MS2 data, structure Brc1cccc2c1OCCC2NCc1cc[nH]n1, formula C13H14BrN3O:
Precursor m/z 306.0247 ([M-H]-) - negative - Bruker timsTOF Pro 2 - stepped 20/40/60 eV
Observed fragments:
78.9198 42 Br-
94.0416 7 C4H4N3-
96.0571 10 C4H6N3-
170.9455 10 C6H4BrO-
225.9876 100 C9H9BrNO-
306.0247 17 C13H13BrN3O-
CCS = 164.0
